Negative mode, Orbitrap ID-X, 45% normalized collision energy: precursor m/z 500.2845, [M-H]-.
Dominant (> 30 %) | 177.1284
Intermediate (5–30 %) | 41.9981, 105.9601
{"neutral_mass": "501.2913", "formula": "C29H43NO4S", "class": "Lipids and lipid-like molecules > Prenol lipids > Monoterpenoids", "smiles": "CC(C)c1cc(C(C)C)c(CC(=O)NS(=O)(=O)Oc2c(C(C)C)cccc2C(C)C)c(C(C)C)c1", "name": "Avasimibe"}
